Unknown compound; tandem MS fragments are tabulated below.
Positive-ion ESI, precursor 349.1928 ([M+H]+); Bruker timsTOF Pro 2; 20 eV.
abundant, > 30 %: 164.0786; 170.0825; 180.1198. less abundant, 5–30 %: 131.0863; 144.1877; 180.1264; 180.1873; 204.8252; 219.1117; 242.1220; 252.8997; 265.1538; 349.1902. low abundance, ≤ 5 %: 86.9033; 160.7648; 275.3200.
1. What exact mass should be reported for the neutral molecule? 348.1849
2. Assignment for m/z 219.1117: C12H15N2O2+
3. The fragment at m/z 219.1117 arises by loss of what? C7H11FO
4. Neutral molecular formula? C19H25FN2O3
5. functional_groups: amide; lactam; alcohol; benzene ring; aryl fluoride
6. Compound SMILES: O=C1C(O)CCCCN1CC(=O)N(CCc1cccc(F)c1)C1CC1
